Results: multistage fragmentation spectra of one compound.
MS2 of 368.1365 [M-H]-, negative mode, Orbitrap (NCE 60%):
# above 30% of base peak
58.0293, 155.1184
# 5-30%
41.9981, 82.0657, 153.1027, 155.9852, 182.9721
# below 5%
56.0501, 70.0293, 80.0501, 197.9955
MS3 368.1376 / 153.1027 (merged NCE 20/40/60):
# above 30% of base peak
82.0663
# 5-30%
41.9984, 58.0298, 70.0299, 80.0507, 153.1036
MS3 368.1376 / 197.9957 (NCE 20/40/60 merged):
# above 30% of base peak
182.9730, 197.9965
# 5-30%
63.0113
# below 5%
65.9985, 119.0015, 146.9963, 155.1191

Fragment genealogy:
C17H23ClN3O4-, minus C9H10ClNO3 gives C8H13N2O-
C17H23ClN3O4-, minus C9H18N2O gives C8H5ClNO3-
FORMULA	C17H24ClN3O4
SMILES	COc1cc(NC(=O)N2CCCC(CNC(C)=O)C2)c(OC)cc1Cl
